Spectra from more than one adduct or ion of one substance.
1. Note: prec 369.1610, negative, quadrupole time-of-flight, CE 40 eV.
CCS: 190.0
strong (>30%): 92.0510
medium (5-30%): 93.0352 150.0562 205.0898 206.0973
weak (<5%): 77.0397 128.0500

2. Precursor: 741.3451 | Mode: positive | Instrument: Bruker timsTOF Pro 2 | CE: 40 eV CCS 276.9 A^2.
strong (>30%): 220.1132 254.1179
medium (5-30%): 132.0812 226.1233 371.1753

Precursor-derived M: 370.1683 from 369.1610 as [M-H]-, 370.1689 from 741.3451 as [2M+H]+.
Q: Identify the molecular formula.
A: C24H22N2O2
Q: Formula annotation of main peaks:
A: from the [M-H]- precursor, 206.0973 C15H12N-, 205.0898 C15H11N-, 150.0562 C8H8NO2-, 128.0500 C9H6N-, 93.0352 C6H5O-
Q: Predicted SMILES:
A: O=C(COc1ccccc1)NCC(c1ccccc1)c1c[nH]c2ccccc12
